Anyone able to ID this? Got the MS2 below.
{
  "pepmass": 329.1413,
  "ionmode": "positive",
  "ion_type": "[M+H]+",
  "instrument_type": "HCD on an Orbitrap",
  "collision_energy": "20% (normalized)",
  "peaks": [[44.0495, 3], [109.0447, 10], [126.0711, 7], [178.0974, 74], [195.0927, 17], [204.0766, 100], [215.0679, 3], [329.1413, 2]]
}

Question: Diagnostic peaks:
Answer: 109.0447 = fluorobenzyl
Question: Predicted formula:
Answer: C17H17FN4O2
Question: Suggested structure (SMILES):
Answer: O=C(NCCn1cc(-c2ccco2)cn1)NCc1ccc(F)cc1
